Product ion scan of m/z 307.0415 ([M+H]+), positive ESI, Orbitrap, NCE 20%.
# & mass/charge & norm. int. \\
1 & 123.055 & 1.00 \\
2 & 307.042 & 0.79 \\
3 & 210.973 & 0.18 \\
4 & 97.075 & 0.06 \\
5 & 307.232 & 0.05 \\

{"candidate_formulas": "C13H11ClN4OS (0.0 ppm), C10H6N6O6 (-2.2 ppm), C9H12FN4O3PS (-3.1 ppm), C10H12ClFN4O2S (-3.7 ppm), C18H7FO4 (+4.5 ppm); 39 CHNOPSFCl formulas within 5 ppm", "formula": "C13H11ClN4OS", "rdbe": "10", "groups": "amide, benzene ring, pyrazole, thiazole, aryl chloride", "smiles": "c12nc(NC(=O)c3ccnn3CC)sc1cccc2Cl"}
